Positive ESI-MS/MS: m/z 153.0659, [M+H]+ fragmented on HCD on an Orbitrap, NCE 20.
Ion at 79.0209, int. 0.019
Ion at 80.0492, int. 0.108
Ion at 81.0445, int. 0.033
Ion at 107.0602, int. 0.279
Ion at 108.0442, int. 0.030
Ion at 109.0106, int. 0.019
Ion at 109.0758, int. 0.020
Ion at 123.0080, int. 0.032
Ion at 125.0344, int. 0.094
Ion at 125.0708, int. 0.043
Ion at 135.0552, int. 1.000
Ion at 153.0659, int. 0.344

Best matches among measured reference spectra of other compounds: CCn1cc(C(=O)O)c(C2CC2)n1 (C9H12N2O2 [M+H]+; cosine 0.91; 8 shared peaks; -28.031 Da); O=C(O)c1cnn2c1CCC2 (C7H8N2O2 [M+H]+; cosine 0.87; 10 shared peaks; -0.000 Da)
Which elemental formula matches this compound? C7H8N2O2
Fragment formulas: 135.0552 C7H7N2O+, 125.0708 C6H9N2O+, 125.0344 C5H5N2O2+, 107.0602 C6H7N2+, 81.0445 C4H5N2+
What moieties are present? carboxylic acid; pyrazole
Structural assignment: n1cc(C(=O)O)c(C2CC2)[nH]1
